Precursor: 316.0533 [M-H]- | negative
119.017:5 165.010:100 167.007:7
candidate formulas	C12H16ClN3O3S (+1.5 ppm), C14H17Cl2NO3 (+6.4 ppm), C12H16ClF4NS (-7.0 ppm); 67 CHNOPSFCl formulas within 10 ppm
formula	C12H16ClN3O3S
fragments	119.017 C4H7O2S-
smiles	c1cc(Cl)c2cn[nH]c2c1NS(=O)(=O)CC(CC)OC
instrument	Bruker timsTOF Pro 2
collision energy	40 eV
ccs	166.4
